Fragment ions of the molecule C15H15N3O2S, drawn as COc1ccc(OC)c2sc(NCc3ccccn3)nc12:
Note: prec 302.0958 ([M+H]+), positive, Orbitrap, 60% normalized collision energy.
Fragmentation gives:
Strong [over 30%]: 93.0573	110.0600	181.0431	195.0224	209.0381	255.0224	272.0492. Medium [5 to 30%]: 62.0184	65.0385	92.0495	107.0603	166.0196	169.0193	180.0353	182.0272	210.0459.
